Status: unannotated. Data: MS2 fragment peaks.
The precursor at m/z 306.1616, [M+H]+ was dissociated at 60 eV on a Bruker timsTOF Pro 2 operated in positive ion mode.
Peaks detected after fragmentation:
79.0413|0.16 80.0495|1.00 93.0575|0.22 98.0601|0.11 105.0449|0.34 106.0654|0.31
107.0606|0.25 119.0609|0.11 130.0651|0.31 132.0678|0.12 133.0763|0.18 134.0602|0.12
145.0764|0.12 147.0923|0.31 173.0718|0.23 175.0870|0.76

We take [M+H]+, so the intact neutral weighs 306.1616 - 1.0073 = 305.1543 Da.
Of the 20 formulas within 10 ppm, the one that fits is C16H20FN3O2 (+1.2 ppm, RDBE 8).
Taking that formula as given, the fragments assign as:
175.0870 C10H11N2O+, loss of C6H10FNO
130.0651 C9H8N+, loss of C7H13FN2O2
106.0654 C7H8N+, loss of C9H13FN2O2
105.0449 C6H5N2+, loss of C10H16FNO2
80.0495 C5H6N+, loss of C11H15FN2O2
Here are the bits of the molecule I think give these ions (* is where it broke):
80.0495 *c1ccncc1
Taken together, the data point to CCN1C(=O)CCC(C(=O)N2CC(F)C2)C1c1ccncc1 (C16H20FN3O2).
